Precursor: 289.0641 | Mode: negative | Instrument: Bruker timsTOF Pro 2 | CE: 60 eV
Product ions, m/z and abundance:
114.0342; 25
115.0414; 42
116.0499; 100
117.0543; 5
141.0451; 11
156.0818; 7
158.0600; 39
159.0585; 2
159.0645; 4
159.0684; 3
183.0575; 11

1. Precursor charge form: [M-H]-
2. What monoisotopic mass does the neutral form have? 290.0725
3. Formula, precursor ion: C14H13N2O3S-
4. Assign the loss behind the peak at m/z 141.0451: C5H8O3S
5. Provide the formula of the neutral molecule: C14H14N2O3S
6. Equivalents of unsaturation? 9
7. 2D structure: c1c[nH]c2cc(C(=O)NC3(C(=O)O)CCSC3)ccc12
